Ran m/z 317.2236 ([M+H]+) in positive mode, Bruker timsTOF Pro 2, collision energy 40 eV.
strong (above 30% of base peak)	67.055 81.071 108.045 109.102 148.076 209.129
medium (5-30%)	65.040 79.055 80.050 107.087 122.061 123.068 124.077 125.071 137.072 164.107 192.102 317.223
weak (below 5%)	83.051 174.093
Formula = C19H28N2O2
Smiles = C1C2CCCCC2C1NCc1ccncc1OCC1CCOC1
